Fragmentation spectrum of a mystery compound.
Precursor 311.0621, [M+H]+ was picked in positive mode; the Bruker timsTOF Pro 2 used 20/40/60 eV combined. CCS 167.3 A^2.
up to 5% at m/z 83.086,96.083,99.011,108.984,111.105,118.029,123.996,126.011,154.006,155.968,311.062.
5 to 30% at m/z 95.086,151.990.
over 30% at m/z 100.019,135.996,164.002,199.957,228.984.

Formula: C14H15ClN2O2S
Smiles: CC1=C(C)CN(S(=O)(=O)c2ccc(C#N)cc2Cl)CC1
Name: 3-chloro-4-[(4,5-dimethyl-1,2,3,6-tetrahydropyridin-1-yl)sulfonyl]benzonitrile
